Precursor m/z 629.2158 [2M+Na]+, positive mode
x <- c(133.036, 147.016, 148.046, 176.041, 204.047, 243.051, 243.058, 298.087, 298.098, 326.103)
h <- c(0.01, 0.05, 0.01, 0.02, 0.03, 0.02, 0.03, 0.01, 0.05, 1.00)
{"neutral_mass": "303.1132", "formula": "C14H14FN5O2", "smiles": "NC(=O)Cn1cc(C(=O)N2CCC2c2ccccc2F)nn1", "instrument": "Bruker timsTOF Pro 2", "collision_energy": "20/40/60 eV combined", "ccs": "246.0"}
